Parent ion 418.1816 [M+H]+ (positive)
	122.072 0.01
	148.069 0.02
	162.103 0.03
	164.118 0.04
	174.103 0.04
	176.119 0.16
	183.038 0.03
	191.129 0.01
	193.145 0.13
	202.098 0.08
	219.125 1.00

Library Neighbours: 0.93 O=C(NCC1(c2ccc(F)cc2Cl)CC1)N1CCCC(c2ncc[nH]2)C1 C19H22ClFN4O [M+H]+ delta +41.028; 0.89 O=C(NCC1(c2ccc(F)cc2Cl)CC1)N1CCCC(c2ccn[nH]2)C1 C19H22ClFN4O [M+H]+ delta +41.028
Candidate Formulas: C21H25ClFN5O (+2.8 ppm), C12H29FN7O4PS (+4.8 ppm), C18H29ClFN5OS (-5.3 ppm), C24H24ClN5 (+5.5 ppm), C14H21F6N7O (+7.5 ppm); 123 CHNOPSFCl formulas within 10 ppm
Formula: C21H25ClFN5O
Smiles: c1(C2(CNC(=O)N3CCCC(c4n[nH]c(C5CC5)n4)C3)CC2)ccc(F)cc1Cl
Instrument: Bruker timsTOF Pro 2
Collision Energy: 40 eV
Ccs: 191.1
